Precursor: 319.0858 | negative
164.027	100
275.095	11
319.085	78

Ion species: [M-H]-. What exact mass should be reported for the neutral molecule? 320.0928. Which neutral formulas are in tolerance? C16H17ClN2O3 (+1.0 ppm), C10H20F3N2O2PS (-1.4 ppm), C10H17F4N2O3P (+5.6 ppm), C9H11F3N8O2 (-8.2 ppm); 76 CHNOPSFCl formulas within 10 ppm. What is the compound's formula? C16H17ClN2O3. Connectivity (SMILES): Cn1c(C(=O)N2CCC(C)(C(=O)O)C2)c(Cl)c2ccccc21. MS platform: Bruker timsTOF Pro 2. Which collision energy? 20/40/60 eV combined. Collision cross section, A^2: 175.2.
